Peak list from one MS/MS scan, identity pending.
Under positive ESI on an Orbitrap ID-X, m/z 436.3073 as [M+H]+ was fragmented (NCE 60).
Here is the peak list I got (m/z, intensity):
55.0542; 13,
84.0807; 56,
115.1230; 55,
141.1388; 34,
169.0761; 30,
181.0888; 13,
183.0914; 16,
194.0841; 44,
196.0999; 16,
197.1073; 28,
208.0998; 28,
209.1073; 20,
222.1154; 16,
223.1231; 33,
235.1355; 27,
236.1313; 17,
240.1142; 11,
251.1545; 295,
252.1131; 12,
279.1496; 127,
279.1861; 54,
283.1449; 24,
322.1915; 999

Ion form [M+H]+; neutral M computed as 436.3073 - 1.0073 = 435.3000.
Candidates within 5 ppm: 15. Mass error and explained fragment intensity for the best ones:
C18H39ClFN9 -0.2 ppm, 66%
C26H37N5O +0.5 ppm, 98%
C18H41N7O3S +2.0 ppm, 66%
Fragments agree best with C26H37N5O, which has 11 rings plus double bonds and a +0.5 ppm error.
With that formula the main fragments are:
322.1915 C20H24N3O+, loss of C6H14N2
279.1496 C18H19N2O+, loss of C8H19N3
251.1545 C17H19N2+, loss of C9H19N3O
115.1230 C6H15N2+, loss of C20H23N3O
84.0807 C5H10N+, loss of C21H28N4O
Likely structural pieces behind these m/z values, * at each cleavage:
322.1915 *CCNC(=O)c1cccc(-c2ccc(N3CCCCCC3)nc2)c1
279.1496 *C(=O)c1cccc(-c2ccc(N3CCCCCC3)nc2)c1
251.1545 *c1cccc(-c2ccc(N3CCCCCC3)nc2)c1
115.1230 *N1CCN(CC)CC1
Compound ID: 3-[6-(AZEPAN-1-YL)PYRIDIN-3-YL]-N-[2-(4-ETHYLPIPERAZIN-1-YL)ETHYL]BENZAMIDE; molecular formula C26H37N5O; SMILES CCN1CCN(CCNC(=O)c2cccc(-c3ccc(N4CCCCCC4)nc3)c2)CC1
